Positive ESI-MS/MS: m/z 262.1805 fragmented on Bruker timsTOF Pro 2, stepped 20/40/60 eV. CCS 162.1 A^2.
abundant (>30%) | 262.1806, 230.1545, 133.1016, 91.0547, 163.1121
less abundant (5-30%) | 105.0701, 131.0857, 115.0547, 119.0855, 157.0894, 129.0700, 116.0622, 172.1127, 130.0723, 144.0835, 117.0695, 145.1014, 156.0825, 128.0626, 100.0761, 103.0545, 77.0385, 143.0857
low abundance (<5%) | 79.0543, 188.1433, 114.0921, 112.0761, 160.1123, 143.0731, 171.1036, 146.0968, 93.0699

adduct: [M+H-CH3OH]+
formula: C17H27NO3
smiles: COC(CN1CC(c2cc(C)ccc2C)OCC1C)OC
name: 4-(2,2-dimethoxyethyl)-2-(2,5-dimethylphenyl)-5-methylmorpholine
